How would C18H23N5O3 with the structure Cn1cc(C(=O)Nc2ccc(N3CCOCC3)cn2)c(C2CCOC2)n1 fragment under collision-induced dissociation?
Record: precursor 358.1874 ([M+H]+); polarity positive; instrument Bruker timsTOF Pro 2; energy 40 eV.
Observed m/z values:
340.177	15	C18H22N5O2+
179.082	27	C9H11N2O2+
161.071	10	C9H9N2O+
151.087	100	C8H11N2O+
133.077	94	C8H9N2+
123.092	27	C7H11N2+
123.056	11	C6H7N2O+
92.050	21	C6H6N+
Collision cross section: 188.0
